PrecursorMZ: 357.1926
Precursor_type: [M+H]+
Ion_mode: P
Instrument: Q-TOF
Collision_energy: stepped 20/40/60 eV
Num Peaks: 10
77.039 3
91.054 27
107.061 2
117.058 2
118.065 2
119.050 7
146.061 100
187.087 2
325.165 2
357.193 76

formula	C19H24N4O3
smiles	COCCn1cc(C2OCCC2NCc2ccc(OC)c(C#N)c2)cn1
